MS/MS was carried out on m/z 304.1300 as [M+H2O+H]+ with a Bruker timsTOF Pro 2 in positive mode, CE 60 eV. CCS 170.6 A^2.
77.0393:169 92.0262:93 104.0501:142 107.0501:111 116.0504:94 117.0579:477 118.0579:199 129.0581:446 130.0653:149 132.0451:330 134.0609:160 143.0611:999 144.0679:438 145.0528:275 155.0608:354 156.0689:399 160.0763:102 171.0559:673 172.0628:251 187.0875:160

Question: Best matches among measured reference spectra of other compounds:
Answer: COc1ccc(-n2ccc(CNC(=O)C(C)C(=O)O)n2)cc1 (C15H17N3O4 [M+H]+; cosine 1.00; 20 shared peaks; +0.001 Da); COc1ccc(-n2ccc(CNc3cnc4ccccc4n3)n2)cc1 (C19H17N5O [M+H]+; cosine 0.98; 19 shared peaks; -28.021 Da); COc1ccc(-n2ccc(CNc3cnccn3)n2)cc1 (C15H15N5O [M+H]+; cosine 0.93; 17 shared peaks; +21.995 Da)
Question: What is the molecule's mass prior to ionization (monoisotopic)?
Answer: 285.1113
Question: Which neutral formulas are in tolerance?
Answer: C8H21ClN5O2P (+0.1 ppm), C7H17ClFN7O2 (+1.9 ppm), C15H15N3O3 (+2.9 ppm), C11H21ClFNO4 (-7.6 ppm), C10H13F2N7O (-9.8 ppm); 29 CHNOPSFCl formulas within 10 ppm
Question: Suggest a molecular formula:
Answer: C15H15N3O3
Question: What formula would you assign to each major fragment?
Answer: 171.0559 C10H7N2O+, 155.0608 C10H7N2+, 143.0611 C9H7N2+, 92.0262 C4H2N3+, 77.0393 C6H5+
Question: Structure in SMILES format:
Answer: O=C(O)C1CCN(C(=O)c2cc(-c3ccccc3)[nH]n2)C1
